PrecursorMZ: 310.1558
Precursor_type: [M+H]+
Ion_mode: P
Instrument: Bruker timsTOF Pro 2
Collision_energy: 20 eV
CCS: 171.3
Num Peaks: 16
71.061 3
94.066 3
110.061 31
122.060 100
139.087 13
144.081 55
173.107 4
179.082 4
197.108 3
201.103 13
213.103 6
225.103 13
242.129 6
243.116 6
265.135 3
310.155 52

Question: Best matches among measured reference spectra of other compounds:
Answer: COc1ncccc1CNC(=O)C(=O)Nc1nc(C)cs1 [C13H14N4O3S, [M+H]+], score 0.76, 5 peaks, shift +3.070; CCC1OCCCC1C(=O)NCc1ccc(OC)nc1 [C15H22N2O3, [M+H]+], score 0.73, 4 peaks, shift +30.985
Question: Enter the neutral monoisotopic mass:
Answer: 309.1477
Question: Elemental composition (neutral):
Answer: C18H19N3O2
Question: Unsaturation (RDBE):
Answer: 11
Question: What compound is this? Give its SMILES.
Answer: Cn1cc(CC(=O)NCc2cnc(C3CC3)o2)c2ccccc21
